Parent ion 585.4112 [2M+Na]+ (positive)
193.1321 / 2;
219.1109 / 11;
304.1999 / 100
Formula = C15H27N3O2
Rdbe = 4
Smiles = O=C(CCNC(=O)NC1CCCC1)NC1CCCCC1
Instrument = Bruker timsTOF Pro 2
Collision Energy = 60 eV
Ccs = 250.2
